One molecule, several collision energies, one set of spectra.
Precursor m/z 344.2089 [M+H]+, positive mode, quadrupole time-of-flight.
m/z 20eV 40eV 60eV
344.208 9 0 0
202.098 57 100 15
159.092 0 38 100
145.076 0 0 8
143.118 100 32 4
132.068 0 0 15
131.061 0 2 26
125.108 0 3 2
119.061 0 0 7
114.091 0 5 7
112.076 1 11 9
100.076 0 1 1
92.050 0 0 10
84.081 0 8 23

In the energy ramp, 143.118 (C7H15N2O+) starts as the base peak and 159.092 (C10H11N2+) ends as it.
- Formula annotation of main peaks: 202.098 C11H12N3O+; 159.092 C10H11N2+; 143.118 C7H15N2O+; 132.068 C8H8N2+; 131.061 C8H7N2+; 112.076 C6H10NO+; 84.081 C5H10N+
- Provide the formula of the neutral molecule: C18H25N5O2
- Chemical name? N1-[3-(1H-1,3-benzodiazol-2-yl)propyl]-N3-methylpiperidine-1,3-dicarboxamide
- What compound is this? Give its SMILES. CNC(=O)C1CCCN(C(=O)NCCCc2nc3ccccc3[nH]2)C1
